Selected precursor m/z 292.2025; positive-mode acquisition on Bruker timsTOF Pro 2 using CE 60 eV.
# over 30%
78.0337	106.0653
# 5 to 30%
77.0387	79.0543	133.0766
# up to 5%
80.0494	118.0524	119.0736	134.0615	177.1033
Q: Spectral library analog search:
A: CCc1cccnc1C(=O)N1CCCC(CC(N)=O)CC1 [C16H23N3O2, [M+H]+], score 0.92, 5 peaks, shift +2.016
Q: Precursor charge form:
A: [M+H]+
Q: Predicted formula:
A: C16H25N3O2
Q: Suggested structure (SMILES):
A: CCc1cccnc1C(=O)N1CCCN(C(C)CO)CC1
Q: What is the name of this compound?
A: 2-[4-(3-ethylpyridine-2-carbonyl)-1,4-diazepan-1-yl]propan-1-ol
